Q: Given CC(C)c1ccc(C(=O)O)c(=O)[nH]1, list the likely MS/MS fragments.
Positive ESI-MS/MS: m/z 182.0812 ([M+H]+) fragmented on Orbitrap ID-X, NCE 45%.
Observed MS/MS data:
dominant: 136.076, 182.081
intermediate: 81.070, 91.054, 93.057, 93.070, 94.029, 95.049, 96.081, 108.081, 121.052, 149.047, 164.071, 167.058
minor: 43.018, 79.054, 80.049, 108.044, 109.065, 121.064
